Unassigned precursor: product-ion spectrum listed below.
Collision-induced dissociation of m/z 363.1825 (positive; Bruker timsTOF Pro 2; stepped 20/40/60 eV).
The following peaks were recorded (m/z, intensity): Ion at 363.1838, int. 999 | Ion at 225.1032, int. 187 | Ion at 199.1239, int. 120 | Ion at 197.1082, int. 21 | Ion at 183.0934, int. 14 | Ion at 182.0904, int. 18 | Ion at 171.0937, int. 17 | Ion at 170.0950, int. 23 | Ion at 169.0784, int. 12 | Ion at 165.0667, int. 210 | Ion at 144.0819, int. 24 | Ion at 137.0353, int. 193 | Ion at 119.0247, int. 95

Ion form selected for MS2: [M+H]+. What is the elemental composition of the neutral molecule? C21H22N4O2. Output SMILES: CCn1cc(NC(=O)c2nn(-c3ccccc3C)c3c2CCC3)ccc1=O.
